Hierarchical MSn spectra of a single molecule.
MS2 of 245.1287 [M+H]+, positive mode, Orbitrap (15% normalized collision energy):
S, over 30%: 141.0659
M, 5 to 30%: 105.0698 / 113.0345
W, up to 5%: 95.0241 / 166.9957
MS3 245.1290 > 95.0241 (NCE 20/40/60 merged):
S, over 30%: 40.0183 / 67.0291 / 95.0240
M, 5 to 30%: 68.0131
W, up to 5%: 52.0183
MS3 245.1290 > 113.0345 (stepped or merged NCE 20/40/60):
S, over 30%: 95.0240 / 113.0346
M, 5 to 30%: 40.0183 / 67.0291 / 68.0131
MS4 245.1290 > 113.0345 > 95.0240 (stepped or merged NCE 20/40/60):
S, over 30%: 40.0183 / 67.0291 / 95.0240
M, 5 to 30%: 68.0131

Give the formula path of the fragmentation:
C14H17N2O2+ -(C10H14O)-> C4H3N2O+
C14H17N2O2+ -(C10H12)-> C4H5N2O2+ -(H2O)-> C4H3N2O+
Which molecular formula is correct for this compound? C14H16N2O2
Which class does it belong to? Imidazoles
Write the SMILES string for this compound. CCOC(=O)c1cncn1C(C)c1ccccc1
State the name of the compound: Etomidate
